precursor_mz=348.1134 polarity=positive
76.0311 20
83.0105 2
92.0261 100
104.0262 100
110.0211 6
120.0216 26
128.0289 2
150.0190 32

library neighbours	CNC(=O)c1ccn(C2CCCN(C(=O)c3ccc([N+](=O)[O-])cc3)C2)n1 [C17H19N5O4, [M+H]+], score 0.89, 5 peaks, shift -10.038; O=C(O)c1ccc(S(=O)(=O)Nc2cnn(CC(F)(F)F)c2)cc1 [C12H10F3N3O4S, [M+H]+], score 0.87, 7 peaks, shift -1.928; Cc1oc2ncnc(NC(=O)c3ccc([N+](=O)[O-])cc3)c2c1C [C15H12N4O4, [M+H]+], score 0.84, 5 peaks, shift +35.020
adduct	[M+H]+
candidate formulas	C15H23ClNO4P (+2.3 ppm), C15H17N5O3S (+2.6 ppm), C13H16F3N5OS (+9.7 ppm); 82 CHNOPSFCl formulas within 10 ppm
formula	C15H17N5O3S
rdbe	10
smiles	Cc1nsc(N2CCCN(C(=O)c3ccc([N+](=O)[O-])cc3)CC2)n1
instrument	Bruker timsTOF Pro 2
collision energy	60 eV
ccs	177.3
